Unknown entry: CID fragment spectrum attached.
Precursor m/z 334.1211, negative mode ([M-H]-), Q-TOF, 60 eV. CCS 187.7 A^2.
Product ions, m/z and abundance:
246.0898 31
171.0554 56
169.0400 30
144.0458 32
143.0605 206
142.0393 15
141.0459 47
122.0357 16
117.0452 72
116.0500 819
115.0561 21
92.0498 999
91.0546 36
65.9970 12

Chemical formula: C19H17N3O3
Any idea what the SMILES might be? O=C(NC(Cc1ccccc1)C(=O)O)c1cnn(-c2ccccc2)c1
